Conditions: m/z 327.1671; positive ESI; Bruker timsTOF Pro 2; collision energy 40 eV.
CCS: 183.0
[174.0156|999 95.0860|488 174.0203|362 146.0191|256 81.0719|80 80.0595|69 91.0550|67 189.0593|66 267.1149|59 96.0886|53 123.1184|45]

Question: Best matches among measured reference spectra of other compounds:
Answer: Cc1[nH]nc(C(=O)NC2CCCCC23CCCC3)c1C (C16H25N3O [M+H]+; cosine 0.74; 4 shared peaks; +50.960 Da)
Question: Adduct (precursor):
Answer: [M+H-H2O]+
Question: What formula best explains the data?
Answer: C17H23F3N2O2
Question: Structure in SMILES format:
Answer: FC(F)(F)c1ccc(C(=O)NCC(CO)CC2CCCCC2)cn1
